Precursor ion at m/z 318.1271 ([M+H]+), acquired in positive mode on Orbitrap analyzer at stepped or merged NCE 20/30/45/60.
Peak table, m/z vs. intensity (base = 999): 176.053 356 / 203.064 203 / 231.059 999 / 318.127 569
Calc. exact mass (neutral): 317.1198
Formulas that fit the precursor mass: C16H19N3O2S (+0.1 ppm), C14H21FNO4P (+1.9 ppm), C11H22F3N3S2 (-2.8 ppm), C13H17F2N3O4 (+3.5 ppm), C9H16FN9OS (+4.9 ppm); 24 CHNOPSFCl formulas within 5 ppm
Based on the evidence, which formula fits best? C16H19N3O2S
Fragment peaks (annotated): 231.059 C12H11N2OS+; 203.064 C11H11N2S+
What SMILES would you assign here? c1(C(=O)N2CCOCC2)cc2c3c(sc2nc1N)CCCC3
